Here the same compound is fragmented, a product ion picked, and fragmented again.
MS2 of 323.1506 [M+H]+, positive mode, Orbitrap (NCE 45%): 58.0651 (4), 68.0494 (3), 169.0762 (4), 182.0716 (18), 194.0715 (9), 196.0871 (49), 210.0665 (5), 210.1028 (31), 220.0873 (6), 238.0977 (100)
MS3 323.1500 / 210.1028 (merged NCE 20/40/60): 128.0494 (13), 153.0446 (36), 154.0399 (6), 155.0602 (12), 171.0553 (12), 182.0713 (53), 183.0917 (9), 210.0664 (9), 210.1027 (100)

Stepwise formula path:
C18H19N4O2+, minus C5H7NO2 gives C13H12N3+
{"formula": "C18H18N4O2", "smiles": "N#Cc1cc2ccccc2nc1N1CCOC(C(=O)NC2CC2)C1"}
